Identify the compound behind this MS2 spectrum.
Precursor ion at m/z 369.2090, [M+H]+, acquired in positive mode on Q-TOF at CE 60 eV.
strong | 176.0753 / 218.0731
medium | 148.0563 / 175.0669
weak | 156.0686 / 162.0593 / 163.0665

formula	C21H25FN4O
smiles	O=C(NCc1ccc(-n2ccnc2)c(F)c1)N1CCCC2(CC=CCC2)C1
